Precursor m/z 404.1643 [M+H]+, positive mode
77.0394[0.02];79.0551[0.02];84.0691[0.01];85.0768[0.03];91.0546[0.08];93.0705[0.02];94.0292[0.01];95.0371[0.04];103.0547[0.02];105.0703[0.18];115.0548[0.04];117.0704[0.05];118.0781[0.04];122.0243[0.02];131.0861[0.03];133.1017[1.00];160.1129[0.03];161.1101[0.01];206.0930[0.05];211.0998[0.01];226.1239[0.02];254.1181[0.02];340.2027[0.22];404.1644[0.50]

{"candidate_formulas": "C20H25N3O4S (+1.1 ppm), C16H29Cl2F2N3O2 (-8.6 ppm), C14H30NO10P (-9.2 ppm); 120 CHNOPSFCl formulas within 10 ppm", "formula": "C20H25N3O4S", "fragments": "206.0930 C10H12N3O2+; 133.1017 C10H13+; 131.0861 C10H11+; 118.0781 C9H10+; 117.0704 C9H9+; 115.0548 C9H7+; 95.0371 C5H5NO+; 85.0768 C4H9N2+", "diagnostic_ions": "77.0394 = phenyl", "smiles": "c1(C)cc(C)c(C)c(S(=O)(=O)N2CCN(C(=O)c3cc[nH]c(=O)c3)CC2)c1C", "instrument": "Bruker timsTOF Pro 2", "collision_energy": "stepped 20/40/60 eV", "ccs": "198.5"}
